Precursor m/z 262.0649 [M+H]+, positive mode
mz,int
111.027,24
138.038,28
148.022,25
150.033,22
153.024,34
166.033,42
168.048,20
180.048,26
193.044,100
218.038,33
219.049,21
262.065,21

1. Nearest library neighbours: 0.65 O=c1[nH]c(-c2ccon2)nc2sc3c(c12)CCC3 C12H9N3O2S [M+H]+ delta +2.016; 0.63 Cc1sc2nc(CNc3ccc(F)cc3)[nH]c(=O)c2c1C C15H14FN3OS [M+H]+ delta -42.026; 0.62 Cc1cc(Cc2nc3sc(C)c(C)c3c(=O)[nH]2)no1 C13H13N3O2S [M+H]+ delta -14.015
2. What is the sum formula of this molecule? C12H11N3O2S
3. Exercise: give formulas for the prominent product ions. 218.038 C10H8N3OS+; 193.044 C9H9N2OS+
4. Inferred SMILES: CCc1c(C)sc2nc(-c3ccon3)[nH]c(=O)c12
5. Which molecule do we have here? 5-ethyl-6-methyl-2-(1,2-oxazol-3-yl)-3H,4H-thieno[2,3-d]pyrimidin-4-one
6. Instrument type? Bruker timsTOF Pro 2
7. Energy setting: 40 eV
8. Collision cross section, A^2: 153.6
